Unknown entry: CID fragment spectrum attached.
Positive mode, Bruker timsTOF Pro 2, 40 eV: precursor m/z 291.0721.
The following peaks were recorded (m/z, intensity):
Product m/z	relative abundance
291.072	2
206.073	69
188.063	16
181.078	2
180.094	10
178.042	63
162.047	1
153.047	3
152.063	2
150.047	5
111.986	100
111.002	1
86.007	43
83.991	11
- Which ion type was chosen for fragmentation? [M+H]+
- Mass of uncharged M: 290.0638
- Ion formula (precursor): C13H12FN4OS+
- Main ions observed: 206.073 C10H9FN3O+, 188.063 C10H7FN3+, 180.094 C9H11FN3+, 178.042 C8H5FN3O+, 111.986 C4H2NOS+
- What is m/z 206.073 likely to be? C10H9FN3O+
- Elemental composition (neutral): C13H11FN4OS
- Sum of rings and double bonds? 10
- Assigned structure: CCn1c(NC(=O)c2cscn2)nc2cc(F)ccc21
